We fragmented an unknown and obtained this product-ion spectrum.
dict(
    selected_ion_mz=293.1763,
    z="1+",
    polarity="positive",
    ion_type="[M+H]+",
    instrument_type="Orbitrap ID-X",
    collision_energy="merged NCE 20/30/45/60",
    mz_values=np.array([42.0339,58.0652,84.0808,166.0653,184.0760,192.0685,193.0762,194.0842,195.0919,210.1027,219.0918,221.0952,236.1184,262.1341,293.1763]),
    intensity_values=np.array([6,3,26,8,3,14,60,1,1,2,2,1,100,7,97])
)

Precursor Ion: C18H21N4+
Neutral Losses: CH5N (methylamine) to 262.1341
Formula: C18H20N4
Name: Deschloroclozapine
Smiles: CN1CCN(C2=Nc3ccccc3Nc3ccccc32)CC1
